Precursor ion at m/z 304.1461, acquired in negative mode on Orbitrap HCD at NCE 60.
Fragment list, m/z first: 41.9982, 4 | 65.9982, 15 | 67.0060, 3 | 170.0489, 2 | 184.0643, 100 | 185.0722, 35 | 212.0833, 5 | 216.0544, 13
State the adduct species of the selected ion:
[M-H]-
Q: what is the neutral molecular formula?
C19H19N3O
Candidate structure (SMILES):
CN(Cc1ccccc1)Cc1cc(=O)nc(-c2ccccc2)[nH]1
